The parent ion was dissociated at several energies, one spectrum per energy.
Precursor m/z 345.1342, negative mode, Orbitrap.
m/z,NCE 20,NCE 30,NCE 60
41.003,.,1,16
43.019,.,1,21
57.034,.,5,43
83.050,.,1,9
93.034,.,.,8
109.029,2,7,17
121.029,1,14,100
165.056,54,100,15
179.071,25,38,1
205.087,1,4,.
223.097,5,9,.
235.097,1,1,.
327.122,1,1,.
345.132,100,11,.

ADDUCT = [M-H]-
FORMULA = C19H22O6
NAME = 1,7-bis(3,4-dihydroxyphenyl)-6-hydroxy-heptan-3-one
SMILES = O=C(CCc1ccc(O)c(O)c1)CCC(O)Cc1ccc(O)c(O)c1
